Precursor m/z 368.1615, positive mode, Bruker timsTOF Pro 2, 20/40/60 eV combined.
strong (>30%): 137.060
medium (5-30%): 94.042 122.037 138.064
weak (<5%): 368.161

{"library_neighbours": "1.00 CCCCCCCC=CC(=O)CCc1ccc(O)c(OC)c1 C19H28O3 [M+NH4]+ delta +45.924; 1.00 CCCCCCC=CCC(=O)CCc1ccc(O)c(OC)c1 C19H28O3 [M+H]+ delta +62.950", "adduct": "[M+H]+", "neutral_mass": "367.1532", "formula": "C20H21N3O4", "groups": "phenol, methoxy, tertiary amine, benzene ring, morpholine", "smiles": "C1COC(c2noc(-c3ccccc3)n2)CN1Cc1ccc(OC)c(O)c1", "name": "2-methoxy-5-{[2-(5-phenyl-1,2,4-oxadiazol-3-yl)morpholin-4-yl]methyl}phenol"}
